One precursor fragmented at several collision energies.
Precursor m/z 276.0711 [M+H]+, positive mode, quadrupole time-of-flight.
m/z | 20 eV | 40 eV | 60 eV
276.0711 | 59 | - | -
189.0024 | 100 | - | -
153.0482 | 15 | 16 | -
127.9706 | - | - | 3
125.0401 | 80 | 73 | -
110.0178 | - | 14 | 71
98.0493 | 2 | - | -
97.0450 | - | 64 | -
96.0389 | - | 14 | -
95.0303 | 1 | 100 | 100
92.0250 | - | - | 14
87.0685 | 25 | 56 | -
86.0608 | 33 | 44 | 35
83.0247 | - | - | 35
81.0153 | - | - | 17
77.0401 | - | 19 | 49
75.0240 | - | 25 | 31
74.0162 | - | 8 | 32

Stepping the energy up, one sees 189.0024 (C7H6FO3S+) lose its lead to 95.0303 (C6H4F+).
{"fragments": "189.0024 C7H6FO3S+, 125.0401 C7H6FO+, 97.0450 C6H6F+, 95.0303 C6H4F+, 92.0250 C6H4O+, 87.0685 C4H9NO+, 86.0608 C4H8NO+", "formula": "C11H14FNO4S", "name": "4-(4-fluoro-3-methoxybenzenesulfonyl)morpholine", "smiles": "COc1cc(S(=O)(=O)N2CCOCC2)ccc1F"}
